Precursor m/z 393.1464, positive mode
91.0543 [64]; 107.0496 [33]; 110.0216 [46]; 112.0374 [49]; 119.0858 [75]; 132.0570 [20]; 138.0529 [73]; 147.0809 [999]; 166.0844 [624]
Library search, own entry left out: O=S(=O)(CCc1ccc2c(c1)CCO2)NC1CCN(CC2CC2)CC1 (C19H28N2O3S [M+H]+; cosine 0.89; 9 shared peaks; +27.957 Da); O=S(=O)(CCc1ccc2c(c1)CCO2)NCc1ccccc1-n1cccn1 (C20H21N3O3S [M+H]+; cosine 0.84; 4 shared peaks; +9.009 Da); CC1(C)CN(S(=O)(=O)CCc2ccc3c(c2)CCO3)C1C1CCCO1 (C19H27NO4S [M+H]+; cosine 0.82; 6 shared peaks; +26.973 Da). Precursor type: [M+H]+. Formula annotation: C17H23F3N2O3S. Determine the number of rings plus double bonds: 6. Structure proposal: O=S(=O)(CCc1ccc2c(c1)CCO2)NC1CCN(CC(F)(F)F)CC1. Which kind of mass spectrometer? Bruker timsTOF Pro 2. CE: 40 eV. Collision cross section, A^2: 181.5.
